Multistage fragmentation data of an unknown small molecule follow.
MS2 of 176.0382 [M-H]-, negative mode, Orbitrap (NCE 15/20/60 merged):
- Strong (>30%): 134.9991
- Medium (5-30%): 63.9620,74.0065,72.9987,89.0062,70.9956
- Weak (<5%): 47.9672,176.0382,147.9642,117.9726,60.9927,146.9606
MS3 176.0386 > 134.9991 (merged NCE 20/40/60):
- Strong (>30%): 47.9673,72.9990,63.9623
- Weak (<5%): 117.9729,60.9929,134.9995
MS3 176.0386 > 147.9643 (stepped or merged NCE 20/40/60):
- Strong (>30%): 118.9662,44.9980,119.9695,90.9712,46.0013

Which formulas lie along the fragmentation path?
C6H10NO3S- -(C3H5)-> C3H5NO3S-
FORMULA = C6H11NO3S
CLASS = Carboxylic acids and derivatives / Amino acids, peptides, and analogues
NAME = Alliin
SMILES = O=C(O)C(N)C[S+]([O-])CC=C
REPORTED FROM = Allium sativum, Allium ursinum, Allium cepa, Allium victorialis and 6 more
